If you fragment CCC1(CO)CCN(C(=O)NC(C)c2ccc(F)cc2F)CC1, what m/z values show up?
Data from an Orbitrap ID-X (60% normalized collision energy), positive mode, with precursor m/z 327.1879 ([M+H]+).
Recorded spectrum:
MZ: 42.034, 44.049, 55.054, 56.049, 67.054, 69.070, 70.065, 84.080, 91.054, 97.101, 121.044, 123.061, 126.127, 129.044, 141.051, 144.138, 149.082, 191.129, 207.160
I: 121, 165, 566, 266, 116, 100, 211, 638, 458, 124, 597, 65, 525, 184, 999, 419, 67, 408, 66
ann: C2H4N+, C2H6N+, C4H7+, C3H6N+, C5H7+, C5H9+, C4H8N+, C5H10N+, C7H7+, C7H13+, C8H6F+, C8H8F+, C8H16N+, -, C8H7F2+, C8H18NO+, -, -, -
